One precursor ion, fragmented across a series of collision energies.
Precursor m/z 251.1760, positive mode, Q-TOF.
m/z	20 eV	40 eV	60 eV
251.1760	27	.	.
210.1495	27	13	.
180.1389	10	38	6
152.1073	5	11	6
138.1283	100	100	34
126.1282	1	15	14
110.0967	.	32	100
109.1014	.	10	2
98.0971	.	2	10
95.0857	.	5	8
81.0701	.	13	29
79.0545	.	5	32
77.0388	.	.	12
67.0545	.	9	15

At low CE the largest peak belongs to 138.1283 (C9H16N+); by high CE, 110.0967 (C7H12N+) is largest.
1. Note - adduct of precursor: [M+H]+
2. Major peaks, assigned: 180.1389 C11H18NO+; 152.1073 C9H14NO+; 138.1283 C9H16N+; 126.1282 C8H16N+; 110.0967 C7H12N+; 81.0701 C6H9+; 79.0545 C6H7+; 77.0388 C6H5+
3. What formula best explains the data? C14H22N2O2
4. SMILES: CC(=O)N1CC(C(=O)N2CCC3(CCC3)CC2)C1
